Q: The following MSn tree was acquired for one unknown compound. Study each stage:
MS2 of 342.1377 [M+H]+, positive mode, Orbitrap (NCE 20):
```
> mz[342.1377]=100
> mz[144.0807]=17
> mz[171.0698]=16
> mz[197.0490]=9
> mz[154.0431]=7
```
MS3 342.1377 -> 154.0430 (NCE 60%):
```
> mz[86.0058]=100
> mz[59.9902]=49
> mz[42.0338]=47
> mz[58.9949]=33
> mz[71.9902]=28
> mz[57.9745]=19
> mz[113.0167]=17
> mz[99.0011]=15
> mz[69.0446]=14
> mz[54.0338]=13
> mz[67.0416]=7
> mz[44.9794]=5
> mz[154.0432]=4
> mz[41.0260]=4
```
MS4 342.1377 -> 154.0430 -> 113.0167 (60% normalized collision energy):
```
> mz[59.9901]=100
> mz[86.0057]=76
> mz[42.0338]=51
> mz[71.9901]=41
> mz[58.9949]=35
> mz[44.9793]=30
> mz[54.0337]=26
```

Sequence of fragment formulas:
C17H20N5OS+ -(C11H12N2O)-> C6H8N3S+ -(C2H3N)-> C4H5N2S+
FORMULA	C17H19N5OS
SMILES	Cc1nnc(N2CC(NC(=O)Cc3cn(C)c4ccccc34)C2)s1
NAME	N-[1-(5-methyl-1,3,4-thiadiazol-2-yl)azetidin-3-yl]-2-(1-methyl-1H-indol-3-yl)acetamide
